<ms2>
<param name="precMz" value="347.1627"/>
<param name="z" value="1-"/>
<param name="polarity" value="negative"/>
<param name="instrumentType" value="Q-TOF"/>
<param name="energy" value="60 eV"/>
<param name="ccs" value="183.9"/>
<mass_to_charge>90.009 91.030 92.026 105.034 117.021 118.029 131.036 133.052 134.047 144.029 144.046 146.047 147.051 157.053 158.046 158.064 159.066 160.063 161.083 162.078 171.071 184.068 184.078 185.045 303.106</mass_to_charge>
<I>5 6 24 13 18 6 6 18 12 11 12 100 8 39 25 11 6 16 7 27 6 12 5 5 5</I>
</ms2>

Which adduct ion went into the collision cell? [M-H]-. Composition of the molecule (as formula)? C19H20N6O. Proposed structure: COc1ccc2[nH]cc(C3CCN(c4ncnc5[nH]ncc45)CC3)c2c1.
